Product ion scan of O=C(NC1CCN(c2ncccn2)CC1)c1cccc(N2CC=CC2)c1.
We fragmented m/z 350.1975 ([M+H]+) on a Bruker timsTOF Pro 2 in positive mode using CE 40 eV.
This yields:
- 30-100%: 144.081 [C10H10N+]	172.076 [C11H10NO+]
- 5-30%: 108.056 [C5H6N3+]	115.055 [C9H7+]	117.070	134.072 [C7H8N3+]	143.073 [C10H9N+]	162.103 [C9H12N3+]
CCS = 188.7
